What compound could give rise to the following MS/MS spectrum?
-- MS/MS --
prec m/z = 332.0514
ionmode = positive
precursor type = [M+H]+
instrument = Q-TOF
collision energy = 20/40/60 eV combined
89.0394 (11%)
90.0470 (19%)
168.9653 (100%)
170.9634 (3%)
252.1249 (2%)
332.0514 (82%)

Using [M+H]+, the arithmetic 332.0514 - 1.0073 gives 331.0441 Da for M.
The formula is C14H14BrN5 (+2.6 ppm, RDBE 10).
Sub-formulas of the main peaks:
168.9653 C7H6Br+, loss of C7H9N5
90.0470 C7H6+, loss of C7H9BrN5
89.0394 C7H5+, loss of C7H10BrN5
Identified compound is 9-[(2-bromophenyl)methyl]-N,N-dimethyl-9H-purin-6-amine; C14H14BrN5; CN(C)c1ncnc2c1ncn2Cc1ccccc1Br
